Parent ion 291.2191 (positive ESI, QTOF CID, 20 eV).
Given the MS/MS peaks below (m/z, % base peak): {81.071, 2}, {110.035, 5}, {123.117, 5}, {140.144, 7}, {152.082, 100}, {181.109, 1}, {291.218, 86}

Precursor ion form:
[M+H]+
Exact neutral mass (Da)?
290.2107
Looking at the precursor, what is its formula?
C16H27N4O+
Which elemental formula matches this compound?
C16H26N4O
RDBE:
6
Proposed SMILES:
CCCn1cc(NC(=O)N2CC3(CCC3)C2C(C)C)cn1
What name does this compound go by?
1-(propan-2-yl)-N-(1-propyl-1H-pyrazol-4-yl)-2-azaspiro[3.3]heptane-2-carboxamide
